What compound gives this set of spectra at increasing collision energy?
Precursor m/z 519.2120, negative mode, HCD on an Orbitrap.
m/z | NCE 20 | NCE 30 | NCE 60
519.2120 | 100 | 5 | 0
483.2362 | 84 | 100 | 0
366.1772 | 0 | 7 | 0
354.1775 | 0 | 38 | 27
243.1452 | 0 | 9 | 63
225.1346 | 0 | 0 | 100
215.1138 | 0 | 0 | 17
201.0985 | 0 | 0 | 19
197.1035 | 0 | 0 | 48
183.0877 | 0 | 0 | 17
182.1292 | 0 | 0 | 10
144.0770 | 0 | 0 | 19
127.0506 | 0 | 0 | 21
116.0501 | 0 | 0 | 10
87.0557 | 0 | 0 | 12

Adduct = [M+Cl]-
Fragments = 483.2362 C24H31N6O5-, 354.1775 C15H24N5O5-, 116.0501 C8H6N-
Formula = C24H32N6O5
Class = Organic acids and derivatives / Carboxylic acids and derivatives
Smiles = CC1NC(=O)C(Cc2c[nH]c3ccccc23)NC(=O)C(C)NC(=O)C(C(C)C)NC(=O)CNC1=O
Name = Segetalin b
Main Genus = Gypsophila
